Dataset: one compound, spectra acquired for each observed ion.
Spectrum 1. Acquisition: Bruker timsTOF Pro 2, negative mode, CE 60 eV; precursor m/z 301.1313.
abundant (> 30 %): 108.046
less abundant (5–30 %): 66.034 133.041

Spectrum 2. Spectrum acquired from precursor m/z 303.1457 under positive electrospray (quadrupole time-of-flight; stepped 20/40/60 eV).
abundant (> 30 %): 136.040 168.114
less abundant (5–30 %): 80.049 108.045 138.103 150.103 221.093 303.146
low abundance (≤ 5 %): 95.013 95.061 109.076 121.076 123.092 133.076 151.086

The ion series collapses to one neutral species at 302.1386 from 301.1313 as [M-H]-, 302.1384 from 303.1457 as [M+H]+.
formula	C15H18N4O3
fragments	from the [M+H]+ precursor, 221.093 C11H13N2O3+, 168.114 C8H14N3O+, 150.103 C8H12N3+, 136.040 C7H6NO2+, 108.045 C6H6NO+
smiles	Cc1nc(O)ccc1C(=O)NC1CCOC1c1cnn(C)c1
